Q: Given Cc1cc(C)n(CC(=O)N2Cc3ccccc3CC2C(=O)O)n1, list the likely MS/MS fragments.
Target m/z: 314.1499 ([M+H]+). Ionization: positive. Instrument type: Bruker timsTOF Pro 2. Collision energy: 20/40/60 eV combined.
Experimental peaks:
strong (>30%): 109.0766 132.0813 268.1452 314.1508
medium (5-30%): 130.0658 155.0821
weak (<5%): 79.0552 82.0662
Collision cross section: 172.3
